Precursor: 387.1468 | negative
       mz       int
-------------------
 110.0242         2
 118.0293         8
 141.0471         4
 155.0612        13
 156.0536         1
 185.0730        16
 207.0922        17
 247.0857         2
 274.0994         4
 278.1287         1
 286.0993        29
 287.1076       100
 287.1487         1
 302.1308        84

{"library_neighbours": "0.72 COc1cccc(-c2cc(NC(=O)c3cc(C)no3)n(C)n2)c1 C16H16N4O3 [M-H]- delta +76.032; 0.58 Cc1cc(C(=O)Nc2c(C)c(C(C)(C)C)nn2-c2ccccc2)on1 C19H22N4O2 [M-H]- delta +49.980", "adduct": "[M-H]-", "candidate_formulas": "C22H20N4O3 (+1.4 ppm), C21H25ClN2O3 (-3.3 ppm), C11H26ClFN8O2S (-8.0 ppm); 115 CHNOPSFCl formulas within 10 ppm", "formula": "C22H20N4O3", "precursor_ion": "C22H19N4O3-", "smiles": "COc1ccccc1-c1cc(NC(=O)c2cc(C)no2)n(-c2ccc(C)cc2)n1", "instrument": "Bruker timsTOF Pro 2", "collision_energy": "40 eV", "ccs": "203.8"}
